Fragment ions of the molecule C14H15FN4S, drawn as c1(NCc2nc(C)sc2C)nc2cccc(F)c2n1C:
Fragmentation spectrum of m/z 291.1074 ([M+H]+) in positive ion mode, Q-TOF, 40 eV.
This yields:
intense (over 30%): 85.0114, 126.0377 [C6H8NS+], 166.0782 [C8H9FN3+] | moderate (5 to 30%): 151.0544 | faint (up to 5%): 178.0780 [C9H9FN3+]
CCS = 163.6
